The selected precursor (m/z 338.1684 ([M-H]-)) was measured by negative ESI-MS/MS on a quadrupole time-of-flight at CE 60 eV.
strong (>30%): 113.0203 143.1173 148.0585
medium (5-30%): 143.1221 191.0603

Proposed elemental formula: C17H23F2N3O2
Which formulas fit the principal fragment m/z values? 143.1173 C7H15N2O-, 113.0203 C6H3F2-
Molecular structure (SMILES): CC(C)(C)C(=O)NCCNC(=O)N1CCc2c(F)ccc(F)c2C1
Identity: N-{2-[(5,8-difluoro-1,2,3,4-tetrahydroisoquinoline-2-carbonyl)amino]ethyl}-2,2-dimethylpropanamide
